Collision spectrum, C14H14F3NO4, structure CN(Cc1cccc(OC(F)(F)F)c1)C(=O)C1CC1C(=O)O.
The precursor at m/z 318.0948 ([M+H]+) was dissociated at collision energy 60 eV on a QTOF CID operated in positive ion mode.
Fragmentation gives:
INTENSE, over 30% at m/z 175.037 [C8H6F3O+], 109.045, 83.029.
MODERATE, 5 to 30% at m/z 89.039 [C7H5+], 78.046 [C6H6+], 68.995 [CF3+].
FAINT, up to 5% at m/z 131.073 [C9H9N+], 128.061, 115.054, 106.041 [C7H6O+].
CCS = 168.3
